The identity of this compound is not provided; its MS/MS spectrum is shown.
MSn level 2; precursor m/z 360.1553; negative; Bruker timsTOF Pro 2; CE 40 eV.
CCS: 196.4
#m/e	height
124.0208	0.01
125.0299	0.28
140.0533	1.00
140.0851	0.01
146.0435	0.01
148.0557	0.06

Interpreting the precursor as [M-H]- gives M = 360.1553 + 1.0073, i.e. 361.1626 Da.
Tolerance 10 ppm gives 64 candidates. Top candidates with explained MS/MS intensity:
C19H24FN3OS +0.5 ppm, 100%
C11H20FN9O4 +1.0 ppm, 100%
C18H26ClF2NO2 +1.6 ppm, 100%
C17H26F2NO3P +2.0 ppm, 100%
C16H22F3N3O3 +3.5 ppm, 100%
Equal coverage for C19H24FN3OS and C11H20FN9O4 in the MS/MS; the formula we report is C19H24FN3OS (+0.5 ppm, RDBE 9).
So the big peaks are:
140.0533 C7H10NS-, loss of C12H13FN2O
125.0299 C6H7NS-, loss of C13H16FN2O
Assign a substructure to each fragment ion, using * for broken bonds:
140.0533 *c1nc(C(C)(C)C)cs1
The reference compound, C(C)(NC(=O)N1CCc2cc(F)ccc2C1)c1nc(C(C)(C)C)cs1, has the formula C19H24FN3OS.
